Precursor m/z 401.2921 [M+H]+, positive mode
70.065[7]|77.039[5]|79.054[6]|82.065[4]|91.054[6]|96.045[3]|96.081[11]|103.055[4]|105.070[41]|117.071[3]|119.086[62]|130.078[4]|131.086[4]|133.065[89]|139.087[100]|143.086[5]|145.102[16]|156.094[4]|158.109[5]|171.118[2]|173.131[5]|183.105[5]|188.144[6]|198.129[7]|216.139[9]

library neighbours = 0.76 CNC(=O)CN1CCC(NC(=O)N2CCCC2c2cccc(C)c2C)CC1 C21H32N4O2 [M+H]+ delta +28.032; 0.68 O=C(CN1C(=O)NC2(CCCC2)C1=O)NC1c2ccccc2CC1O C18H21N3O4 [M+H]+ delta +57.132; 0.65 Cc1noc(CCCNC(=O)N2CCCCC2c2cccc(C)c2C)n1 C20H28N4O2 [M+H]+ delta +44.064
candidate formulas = C18H39F3N4S (+0.2 ppm), C21H41N2O3P (-1.6 ppm), C23H36N4O2 (+2.5 ppm), C13H34F2N10O2 (+3.5 ppm), C28H36N2 (-7.6 ppm); 27 CHNOPSFCl formulas within 10 ppm
formula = C23H36N4O2
precursor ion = C23H37N4O2+
smiles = Cc1cccc(C2CCCCN2C(=O)NC2CCN(CC(=O)N(C)C)CC2)c1C
name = N-{1-[(dimethylcarbamoyl)methyl]piperidin-4-yl}-2-(2,3-dimethylphenyl)piperidine-1-carboxamide
instrument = Bruker timsTOF Pro 2
collision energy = 60 eV
ccs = 203.1
